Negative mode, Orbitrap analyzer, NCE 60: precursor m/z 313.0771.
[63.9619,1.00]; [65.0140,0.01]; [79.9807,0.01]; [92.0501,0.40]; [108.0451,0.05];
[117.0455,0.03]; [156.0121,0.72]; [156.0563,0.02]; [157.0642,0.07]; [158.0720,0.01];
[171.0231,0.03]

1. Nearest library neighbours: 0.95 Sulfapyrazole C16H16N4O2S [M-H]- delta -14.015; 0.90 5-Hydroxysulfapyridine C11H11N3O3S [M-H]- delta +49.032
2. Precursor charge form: [M-H]-
3. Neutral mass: 314.0837
4. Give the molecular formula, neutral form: C15H14N4O2S
5. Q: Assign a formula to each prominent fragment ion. 157.0642 C9H7N3-, 156.0121 C6H6NO2S-, 92.0501 C6H6N-, 63.9619 O2S-
6. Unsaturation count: 11
7. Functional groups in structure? aniline nitrogen; sulfonamide; benzene ring; pyrazole
8. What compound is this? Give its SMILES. Nc1ccc(S(=O)(=O)Nc2ccnn2-c2ccccc2)cc1
9. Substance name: sulfaphenazole
